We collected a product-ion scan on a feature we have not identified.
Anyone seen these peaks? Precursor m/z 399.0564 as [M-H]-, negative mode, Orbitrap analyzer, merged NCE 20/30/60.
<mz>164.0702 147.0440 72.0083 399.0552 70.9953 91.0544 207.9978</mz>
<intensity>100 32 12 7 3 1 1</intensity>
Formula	C20H17ClN2O3S
Smiles	O=C(Cc1csc(-c2ccc(Cl)cc2)n1)NC(Cc1ccccc1)C(=O)O
